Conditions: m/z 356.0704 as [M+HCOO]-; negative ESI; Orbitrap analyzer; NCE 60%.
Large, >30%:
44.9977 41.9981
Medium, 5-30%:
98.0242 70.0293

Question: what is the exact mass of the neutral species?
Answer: 311.0724
Question: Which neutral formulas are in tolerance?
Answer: C13H17ClF3NS (-0.1 ppm), C15H15ClFNO3 (-0.8 ppm), C13H11F2N3O4 (+1.4 ppm); 30 CHNOPSFCl formulas within 5 ppm
Question: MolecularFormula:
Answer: C15H15ClFNO3
Question: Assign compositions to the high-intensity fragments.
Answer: 98.0242 C4H4NO2-, 70.0293 C3H4NO-, 41.9981 CNO-
Question: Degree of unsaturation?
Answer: 8
Question: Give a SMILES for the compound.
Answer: CC(O)(CNC(=O)c1c(F)cccc1Cl)Cc1ccco1
